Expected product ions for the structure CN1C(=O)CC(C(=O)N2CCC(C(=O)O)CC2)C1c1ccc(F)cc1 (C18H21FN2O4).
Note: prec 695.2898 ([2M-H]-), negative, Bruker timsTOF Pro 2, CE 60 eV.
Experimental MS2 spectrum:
128.072 271
166.087 157
166.091 50
207.115 46
347.141 999
Collision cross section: 258.7
